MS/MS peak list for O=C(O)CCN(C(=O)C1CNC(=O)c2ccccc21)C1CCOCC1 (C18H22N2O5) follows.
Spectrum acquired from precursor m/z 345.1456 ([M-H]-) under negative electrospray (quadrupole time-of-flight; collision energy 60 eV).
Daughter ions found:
Tall, 30-100%: [172.0975]
Medium, 5-30%: [146.0603, 100.0768]
Short, 0-5%: [174.0565, 144.0446, 103.0549, 72.0455]
Ion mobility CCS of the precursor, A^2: 184.6
